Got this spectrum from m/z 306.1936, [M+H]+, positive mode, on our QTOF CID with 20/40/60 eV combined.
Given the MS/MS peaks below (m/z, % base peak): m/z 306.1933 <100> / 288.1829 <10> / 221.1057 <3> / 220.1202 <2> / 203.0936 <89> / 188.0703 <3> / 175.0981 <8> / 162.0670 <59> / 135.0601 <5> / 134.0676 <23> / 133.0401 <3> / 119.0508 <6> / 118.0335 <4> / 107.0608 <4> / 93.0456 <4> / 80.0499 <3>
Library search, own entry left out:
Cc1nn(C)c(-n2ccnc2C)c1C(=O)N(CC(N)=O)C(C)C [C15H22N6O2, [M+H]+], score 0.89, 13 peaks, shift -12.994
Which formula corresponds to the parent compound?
C15H23N5O2
Which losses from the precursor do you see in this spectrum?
H2O (water) to 288.1829
Canonical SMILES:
Cc1nn(C)c(-n2ccnc2C)c1C(=O)NCC(O)C(C)C
